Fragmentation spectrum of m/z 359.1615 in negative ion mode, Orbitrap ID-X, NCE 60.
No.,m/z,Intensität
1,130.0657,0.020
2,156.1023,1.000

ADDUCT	[M+HCOO]-
NEUTRAL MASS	314.1630
PRECURSOR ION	C19H23N2O5-
FRAGMENTS	156.1023 C8H14NO2-
FORMULA	C18H22N2O3
RDBE	9
GROUPS	carboxylic acid; amide; benzene ring; indole; piperidine
SMILES	[nH]1c(C)c(C(=O)N2CCCC(CCC(=O)O)C2)c2ccccc12
